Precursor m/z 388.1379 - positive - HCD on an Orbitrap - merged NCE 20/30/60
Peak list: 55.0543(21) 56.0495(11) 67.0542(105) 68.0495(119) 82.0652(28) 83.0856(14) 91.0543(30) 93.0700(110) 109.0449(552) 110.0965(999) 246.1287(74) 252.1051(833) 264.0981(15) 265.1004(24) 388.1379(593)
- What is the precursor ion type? [M+H]+
- Annotated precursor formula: C21H23FNO3S+
- Which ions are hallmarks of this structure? 109.0449 = fluorobenzyl; 91.0543 = benzyl/tropylium
- Give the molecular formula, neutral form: C21H22FNO3S
- Substructure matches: amide; sulfone; benzene ring; piperidine; pyrrolidine; aryl fluoride
- Suggested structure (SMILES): O=C(Cc1ccc(F)cc1)N1C2CCC1CC(S(=O)(=O)c1ccccc1)C2
